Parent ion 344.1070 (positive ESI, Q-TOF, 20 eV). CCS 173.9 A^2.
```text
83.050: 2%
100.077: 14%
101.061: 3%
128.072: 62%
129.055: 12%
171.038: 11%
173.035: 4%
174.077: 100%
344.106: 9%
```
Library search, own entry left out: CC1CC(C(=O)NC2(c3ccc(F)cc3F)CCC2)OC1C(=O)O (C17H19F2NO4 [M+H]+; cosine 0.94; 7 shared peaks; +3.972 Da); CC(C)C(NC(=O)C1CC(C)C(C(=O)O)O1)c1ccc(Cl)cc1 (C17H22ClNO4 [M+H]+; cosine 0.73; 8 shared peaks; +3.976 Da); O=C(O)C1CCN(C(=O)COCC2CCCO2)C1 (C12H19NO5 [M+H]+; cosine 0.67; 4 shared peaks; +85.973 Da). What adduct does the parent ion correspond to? [M+H]+. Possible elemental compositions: C17H14F5NO (+0.5 ppm), C8H17F4N3O7 (-1.6 ppm), C16H19ClFNO4 (+3.1 ppm), C9H13F4N7O3 (-5.5 ppm), C19H18ClNO3 (+6.4 ppm); 77 CHNOPSFCl formulas within 10 ppm. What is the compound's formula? C16H19ClFNO4. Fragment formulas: 174.077 C7H12NO4+; 171.038 C9H9ClF+; 129.055 C6H9O3+; 128.072 C6H10NO2+; 101.061 C5H9O2+; 100.077 C5H10NO+. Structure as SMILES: CC1CC(C(=O)NC(C)(C)c2cccc(Cl)c2F)OC1C(=O)O. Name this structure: rac-(2R,3R,5R)-5-{[2-(3-chloro-2-fluorophenyl)propan-2-yl]carbamoyl}-3-methyloxolane-2-carboxylic acid.
